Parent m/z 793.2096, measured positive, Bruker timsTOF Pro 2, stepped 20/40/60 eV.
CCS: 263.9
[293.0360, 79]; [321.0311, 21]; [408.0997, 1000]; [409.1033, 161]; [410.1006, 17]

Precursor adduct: [2M+Na]+. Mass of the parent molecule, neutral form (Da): 385.1096. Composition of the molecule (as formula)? C19H19N3O4S.
